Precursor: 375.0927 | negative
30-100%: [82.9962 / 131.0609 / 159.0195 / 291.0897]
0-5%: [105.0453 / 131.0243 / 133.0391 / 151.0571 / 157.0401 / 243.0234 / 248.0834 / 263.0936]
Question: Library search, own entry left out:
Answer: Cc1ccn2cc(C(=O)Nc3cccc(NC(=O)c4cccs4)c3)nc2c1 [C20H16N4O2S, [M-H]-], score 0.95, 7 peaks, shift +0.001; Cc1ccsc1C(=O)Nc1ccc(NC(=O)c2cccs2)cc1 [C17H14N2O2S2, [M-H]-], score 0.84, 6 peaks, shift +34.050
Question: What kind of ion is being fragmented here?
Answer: [M-H]-
Question: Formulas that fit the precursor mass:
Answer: C20H16N4O2S (+1.5 ppm), C16H21FO7S (+2.1 ppm), C23H18FO2P (-7.6 ppm), C11H23F2N4O2PS2 (+8.4 ppm), C17H17F5N2S (-8.7 ppm); 145 CHNOPSFCl formulas within 10 ppm
Question: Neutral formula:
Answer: C20H16N4O2S
Question: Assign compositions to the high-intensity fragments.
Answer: 291.0897 C16H11N4O2-, 248.0834 C15H10N3O-, 159.0195 C8H3N2O2-, 131.0609 C8H7N2-, 82.9962 C4H3S-
Question: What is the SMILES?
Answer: Cc1cccc2nc(C(=O)Nc3cccc(NC(=O)c4cccs4)c3)cn12
Question: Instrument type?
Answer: Bruker timsTOF Pro 2
Question: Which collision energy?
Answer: 40 eV
Question: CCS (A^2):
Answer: 193.8
